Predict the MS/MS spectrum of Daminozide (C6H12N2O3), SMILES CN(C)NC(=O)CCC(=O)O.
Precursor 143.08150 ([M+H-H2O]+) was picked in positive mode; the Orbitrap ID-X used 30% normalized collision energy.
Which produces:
strong (>30%): 44.04942 [C2H6N+] 143.08153 [C6H11N2O2+]
medium (5-30%): 45.05723 [C2H7N+] 72.04421 [C3H6NO+] 115.08647 [C5H11N2O+]
weak (<5%): 59.06022 [C2H7N2+] 100.03915 [C4H6NO2+] 58.06500 [C3H8N+] 87.05508 [C3H7N2O+]
